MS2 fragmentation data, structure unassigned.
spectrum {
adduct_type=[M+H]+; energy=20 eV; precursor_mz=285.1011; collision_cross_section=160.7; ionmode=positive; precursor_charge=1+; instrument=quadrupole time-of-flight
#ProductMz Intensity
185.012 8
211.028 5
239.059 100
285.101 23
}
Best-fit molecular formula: C13H17ClN2O3. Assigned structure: CCOC1CCCN(c2ncc(C(=O)O)cc2Cl)C1.
